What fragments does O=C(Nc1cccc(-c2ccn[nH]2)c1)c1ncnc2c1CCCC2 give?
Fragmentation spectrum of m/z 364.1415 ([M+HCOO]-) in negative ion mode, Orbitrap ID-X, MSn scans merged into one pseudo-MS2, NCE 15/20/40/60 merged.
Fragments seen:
# short, up to 5%
44.9977 131.0614 [C8H7N2-]
# medium, 5 to 30%
41.9984 [CNO-] 133.0770 [C8H9N2-] 290.1408 [C17H16N5-] 141.0458 [C9H5N2-]
# tall, over 30%
318.1357 [C18H16N5O-] 184.0513 [C10H6N3O-]
